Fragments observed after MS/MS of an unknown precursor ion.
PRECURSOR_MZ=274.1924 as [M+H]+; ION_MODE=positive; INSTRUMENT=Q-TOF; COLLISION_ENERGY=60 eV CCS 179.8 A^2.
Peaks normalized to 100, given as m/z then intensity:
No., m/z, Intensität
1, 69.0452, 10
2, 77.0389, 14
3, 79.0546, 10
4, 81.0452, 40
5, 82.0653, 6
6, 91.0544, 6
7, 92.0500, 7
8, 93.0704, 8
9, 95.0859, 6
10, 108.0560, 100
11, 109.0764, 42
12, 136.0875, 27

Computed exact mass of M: 273.1841. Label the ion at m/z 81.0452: C4H5N2+. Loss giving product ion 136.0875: C9H14O. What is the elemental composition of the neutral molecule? C16H23N3O. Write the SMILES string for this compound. O=C(CCCC1CCCC1)Nc1cnc(C2CC2)nc1.
